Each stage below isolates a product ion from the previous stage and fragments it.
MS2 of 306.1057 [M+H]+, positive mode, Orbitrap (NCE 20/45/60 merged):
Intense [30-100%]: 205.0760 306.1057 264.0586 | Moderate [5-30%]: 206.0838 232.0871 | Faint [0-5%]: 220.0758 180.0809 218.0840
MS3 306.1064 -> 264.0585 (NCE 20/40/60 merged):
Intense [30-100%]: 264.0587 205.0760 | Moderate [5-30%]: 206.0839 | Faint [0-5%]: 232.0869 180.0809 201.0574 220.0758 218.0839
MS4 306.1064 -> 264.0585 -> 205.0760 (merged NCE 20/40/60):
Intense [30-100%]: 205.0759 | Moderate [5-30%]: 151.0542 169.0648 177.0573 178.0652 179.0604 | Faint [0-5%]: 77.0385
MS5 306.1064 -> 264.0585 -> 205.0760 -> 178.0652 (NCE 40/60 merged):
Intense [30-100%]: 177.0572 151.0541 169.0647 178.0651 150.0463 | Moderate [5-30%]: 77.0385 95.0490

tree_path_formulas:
C18H16N3S+ -(C3H6)-> C15H10N3S+ -(CHNS)-> C14H9N2+ -(CHN)-> C13H8N+
formula	C18H15N3S
smiles	CCCSc1nnc2c3ccccc3c3ccccc3c2n1
name	3-(propylthio)phenanthro[9,10-e][1,2,4]triazine
